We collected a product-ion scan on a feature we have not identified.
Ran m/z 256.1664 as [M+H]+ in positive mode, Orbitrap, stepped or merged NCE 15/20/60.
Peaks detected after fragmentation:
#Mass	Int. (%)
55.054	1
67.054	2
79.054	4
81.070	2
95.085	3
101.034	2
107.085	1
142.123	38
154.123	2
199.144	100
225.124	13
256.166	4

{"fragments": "225.124 C11H17N2O3+, 199.144 C10H19N2O2+, 142.123 C8H16NO+", "neutral_losses": "CH5N (methylamine) to 225.124", "formula": "C12H21N3O3", "groups": "amide; urea; pyrrolidine", "smiles": "CNC(=O)NCC(=O)N1CCC2(CCOCC2)C1"}
